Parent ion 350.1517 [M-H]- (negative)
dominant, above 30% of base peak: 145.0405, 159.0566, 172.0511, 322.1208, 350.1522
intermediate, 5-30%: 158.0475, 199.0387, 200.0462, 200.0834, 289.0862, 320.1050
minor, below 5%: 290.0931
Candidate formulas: C13H27ClN5O2P (-0.3 ppm), C20H21N3O3 (+2.0 ppm), C17H25ClF3NO (+3.7 ppm); 51 CHNOPSFCl formulas within 10 ppm. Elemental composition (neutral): C20H21N3O3. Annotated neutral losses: C2H4 (ethylene) to 322.1208. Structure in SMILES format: CCN(Cc1nc2ccccc2c(=O)[nH]1)C(=O)c1cccc(COC)c1. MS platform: Bruker timsTOF Pro 2. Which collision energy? 40 eV. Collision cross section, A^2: 184.4.
